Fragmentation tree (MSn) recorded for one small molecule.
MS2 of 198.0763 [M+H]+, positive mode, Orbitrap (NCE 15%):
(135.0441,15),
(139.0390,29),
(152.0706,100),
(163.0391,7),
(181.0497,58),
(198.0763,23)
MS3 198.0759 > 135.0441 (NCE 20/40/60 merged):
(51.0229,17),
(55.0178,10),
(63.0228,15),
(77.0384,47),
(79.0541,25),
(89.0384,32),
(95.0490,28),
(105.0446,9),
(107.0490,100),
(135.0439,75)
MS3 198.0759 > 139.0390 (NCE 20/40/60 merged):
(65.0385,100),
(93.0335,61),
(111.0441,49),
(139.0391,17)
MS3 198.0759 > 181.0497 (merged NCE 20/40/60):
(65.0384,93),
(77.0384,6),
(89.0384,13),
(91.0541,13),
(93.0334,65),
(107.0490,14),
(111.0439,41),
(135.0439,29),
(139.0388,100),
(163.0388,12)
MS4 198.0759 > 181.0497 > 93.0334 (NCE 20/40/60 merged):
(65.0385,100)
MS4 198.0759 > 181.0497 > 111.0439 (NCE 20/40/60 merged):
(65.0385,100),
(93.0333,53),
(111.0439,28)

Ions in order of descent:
C9H12NO4+ -(CH5NO2)-> C8H7O2+
C9H12NO4+ -(C2H5NO)-> C7H7O3+
C9H12NO4+ -(H3N)-> C9H9O4+ -(C3H4O3)-> C6H5O+
C9H12NO4+ -(H3N)-> C9H9O4+ -(C3H2O2)-> C6H7O2+
1. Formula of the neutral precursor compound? C9H11NO4
2. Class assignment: Carboxylic acids and derivatives
3. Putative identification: Dl-dopa
4. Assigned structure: NC(Cc1ccc(O)c(O)c1)C(=O)O
5. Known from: Mucuna pruriens, Vicia faba and others
